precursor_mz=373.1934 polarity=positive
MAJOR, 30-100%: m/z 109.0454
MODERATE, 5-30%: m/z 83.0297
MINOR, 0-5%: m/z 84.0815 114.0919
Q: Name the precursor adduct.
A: [M+H]+
Q: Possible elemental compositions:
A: C21H25FN2O3 (+3.2 ppm), C19H33O3PS (-7.2 ppm), C20H33ClO2S (-7.7 ppm), C13H33ClN6S2 (-9.5 ppm); 69 CHNOPSFCl formulas within 10 ppm
Q: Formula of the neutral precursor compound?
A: C21H25FN2O3
Q: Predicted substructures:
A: amide, tertiary amine, benzene ring, morpholine, aryl fluoride
Q: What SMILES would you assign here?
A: CCN1CCOC(C(=O)NCc2ccc(OCc3cccc(F)c3)cc2)C1
Q: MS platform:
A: Bruker timsTOF Pro 2
Q: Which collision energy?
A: 60 eV
Q: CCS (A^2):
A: 184.4
